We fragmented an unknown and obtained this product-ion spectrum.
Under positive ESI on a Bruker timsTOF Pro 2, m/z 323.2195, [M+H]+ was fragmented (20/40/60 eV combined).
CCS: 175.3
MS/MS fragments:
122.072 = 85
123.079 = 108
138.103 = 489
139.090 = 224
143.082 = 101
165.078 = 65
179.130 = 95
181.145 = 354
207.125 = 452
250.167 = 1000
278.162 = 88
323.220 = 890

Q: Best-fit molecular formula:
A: C15H26N6O2
Q: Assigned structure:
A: CC(NC(=O)N1CCn2c(C(C)C)nnc2C1C)C(=O)N(C)C
